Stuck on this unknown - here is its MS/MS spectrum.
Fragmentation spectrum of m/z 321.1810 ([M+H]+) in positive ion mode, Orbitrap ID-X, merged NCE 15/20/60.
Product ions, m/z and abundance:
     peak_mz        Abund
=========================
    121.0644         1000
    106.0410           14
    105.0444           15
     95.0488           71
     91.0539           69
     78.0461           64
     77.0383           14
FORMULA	C17H24N2O4
GROUPS	amide; methoxy; benzene ring; pyrrolidine
SMILES	COc1ccc(COCC(=O)N2CCCC2C(=O)N(C)C)cc1
